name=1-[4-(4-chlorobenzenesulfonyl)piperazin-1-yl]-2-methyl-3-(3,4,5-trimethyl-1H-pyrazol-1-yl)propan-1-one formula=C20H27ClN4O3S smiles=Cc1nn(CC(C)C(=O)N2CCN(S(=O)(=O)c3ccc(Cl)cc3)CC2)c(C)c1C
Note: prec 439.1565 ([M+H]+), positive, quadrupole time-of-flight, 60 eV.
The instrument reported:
179.1186, Intensität 35 "C10H15N2O+" | 174.9615, Intensität 7 "C6H4ClO2S+" | 151.1230, Intensität 5 "C9H15N2+" | 123.0920, Intensität 100 "C7H11N2+" | 111.0921, Intensität 5 "C6H11N2+" | 111.0000, Intensität 19 "C6H4Cl+" | 82.0655, Intensität 3 "C5H8N+" | 69.0335, Intensität 29 "C4H5O+"
CCS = 196.9
